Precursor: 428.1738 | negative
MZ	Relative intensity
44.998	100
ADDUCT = [M+HCOO]-
NEUTRAL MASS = 383.1758
CANDIDATE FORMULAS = C20H22FN5O2 (-0.4 ppm), C12H26FN7O4S (+1.3 ppm), C15H23ClFN9 (+1.8 ppm), C12H29N7O3S2 (-4.5 ppm); 33 CHNOPSFCl formulas within 5 ppm
FORMULA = C20H22FN5O2
PRECURSOR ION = C21H23FN5O4-
SMILES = c1(F)ccccc1-n1ncc(C(=O)N(C)CCCC(=O)NC)c1-n1cccc1
INSTRUMENT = Orbitrap ID-X
COLLISION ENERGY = NCE 20
